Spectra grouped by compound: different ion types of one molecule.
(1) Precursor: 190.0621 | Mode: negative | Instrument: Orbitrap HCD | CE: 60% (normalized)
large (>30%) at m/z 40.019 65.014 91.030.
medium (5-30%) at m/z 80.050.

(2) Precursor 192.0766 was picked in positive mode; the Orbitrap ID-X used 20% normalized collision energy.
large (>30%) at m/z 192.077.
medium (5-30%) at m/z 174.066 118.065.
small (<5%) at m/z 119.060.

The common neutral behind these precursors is 191.0694 from 190.0621 as [M-H]-, 191.0693 from 192.0766 as [M+H]+.
Best-fit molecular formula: C9H9N3O2
Major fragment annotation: from the [M+H]+ precursor, 174.066 C9H8N3O+
Output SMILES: Cn1ccc(-c2cc(C(=O)O)[nH]n2)c1
